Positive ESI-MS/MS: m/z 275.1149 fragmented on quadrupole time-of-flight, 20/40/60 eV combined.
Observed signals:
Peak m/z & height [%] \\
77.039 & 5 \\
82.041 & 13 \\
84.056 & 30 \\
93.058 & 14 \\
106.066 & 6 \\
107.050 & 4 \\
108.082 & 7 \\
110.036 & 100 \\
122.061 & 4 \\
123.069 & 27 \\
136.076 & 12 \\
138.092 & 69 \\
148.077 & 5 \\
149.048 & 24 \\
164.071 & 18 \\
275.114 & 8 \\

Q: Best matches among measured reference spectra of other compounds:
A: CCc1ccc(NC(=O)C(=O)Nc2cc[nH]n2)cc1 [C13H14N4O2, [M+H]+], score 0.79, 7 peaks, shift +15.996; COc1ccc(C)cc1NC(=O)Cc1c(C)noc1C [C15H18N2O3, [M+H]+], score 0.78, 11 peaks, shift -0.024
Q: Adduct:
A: [M+H]+
Q: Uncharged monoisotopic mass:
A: 274.1066
Q: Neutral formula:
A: C13H14N4O3
Q: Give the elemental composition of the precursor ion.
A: C13H15N4O3+
Q: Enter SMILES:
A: c1(OC)ccc(C)cc1NC(=O)C(=O)Nc1cc[nH]n1
